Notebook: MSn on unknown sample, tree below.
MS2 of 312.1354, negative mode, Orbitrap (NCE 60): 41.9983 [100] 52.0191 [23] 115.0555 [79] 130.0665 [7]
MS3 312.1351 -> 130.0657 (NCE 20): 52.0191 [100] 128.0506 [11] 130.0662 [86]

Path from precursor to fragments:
C17H18N3O3- -(C8H10N2O3)-> C9H8N-
{"adduct": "[M-H]-", "formula": "C17H19N3O3", "smiles": "CCn1ccc(CC(=O)NC2CC(C(=O)O)c3ccccc32)n1"}
